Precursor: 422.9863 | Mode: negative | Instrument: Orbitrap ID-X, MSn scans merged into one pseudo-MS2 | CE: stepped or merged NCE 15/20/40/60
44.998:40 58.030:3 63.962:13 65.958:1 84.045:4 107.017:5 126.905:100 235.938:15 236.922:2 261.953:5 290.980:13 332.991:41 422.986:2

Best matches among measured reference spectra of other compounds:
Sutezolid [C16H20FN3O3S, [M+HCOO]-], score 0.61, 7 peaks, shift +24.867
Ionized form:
[M+HCOO]-
Neutral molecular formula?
C12H12FIN2O3
Peak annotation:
332.991 C11H11FIN2O-, 290.980 C9H9FIN2-, 261.953 C8H6FIN-, 235.938 C6H4FIN-, 126.905 I-, 84.045 C4H6NO-, 58.030 C2H4NO-, 44.998 CHO2-
Name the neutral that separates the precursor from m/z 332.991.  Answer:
C2H2O4
Output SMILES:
CC(=O)NCC1CN(c2ccc(I)c(F)c2)C(=O)O1
